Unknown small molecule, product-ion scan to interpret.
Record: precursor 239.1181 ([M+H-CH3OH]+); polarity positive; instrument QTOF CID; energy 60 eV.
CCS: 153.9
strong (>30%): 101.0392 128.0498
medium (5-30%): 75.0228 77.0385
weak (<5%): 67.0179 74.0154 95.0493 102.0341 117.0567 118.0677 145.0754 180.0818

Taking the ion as [M+H-CH3OH]+, the neutral mass is 239.1181 + 31.0189 = 270.1370 Da.
Within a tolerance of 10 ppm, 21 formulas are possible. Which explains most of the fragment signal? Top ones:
C7H20FN6O2P +0.4 ppm, 83%
C16H18N2O2 +0.8 ppm, 99%
C8H22N4O4S +3.2 ppm, 54%
C9H15FN8O +6.5 ppm, 99%
C9H23N2O5P +9.6 ppm, 56%
Result: C16H18N2O2 (+0.8 ppm, RDBE 9). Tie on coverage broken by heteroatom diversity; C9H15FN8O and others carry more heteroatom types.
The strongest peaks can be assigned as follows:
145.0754 C9H9N2+, loss of C6H6O
128.0498 C9H6N+, loss of C6H9NO
77.0385 C6H5+, loss of C9H10N2O; phenyl
75.0228 C6H3+, loss of C9H12N2O
What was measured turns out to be COC1(CC(=O)Nc2cc3ccccc3cn2)CCC1, i.e. C16H18N2O2.
